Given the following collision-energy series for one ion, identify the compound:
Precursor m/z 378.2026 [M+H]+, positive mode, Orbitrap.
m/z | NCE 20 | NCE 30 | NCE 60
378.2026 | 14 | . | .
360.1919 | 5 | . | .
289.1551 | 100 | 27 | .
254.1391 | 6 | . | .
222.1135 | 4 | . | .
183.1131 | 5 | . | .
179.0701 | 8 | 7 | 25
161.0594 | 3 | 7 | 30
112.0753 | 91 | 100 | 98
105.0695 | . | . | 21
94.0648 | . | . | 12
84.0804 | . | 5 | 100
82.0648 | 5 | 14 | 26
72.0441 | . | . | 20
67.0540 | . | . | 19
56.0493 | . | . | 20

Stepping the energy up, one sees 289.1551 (C16H21N2O3+) lose its lead to 84.0804 (C5H10N+).
Question: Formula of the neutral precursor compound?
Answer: C19H27N3O5
Question: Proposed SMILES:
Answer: COc1cc(C(=O)O)ccc1CCNC(=O)C1CCN(C(=O)N(C)C)CC1
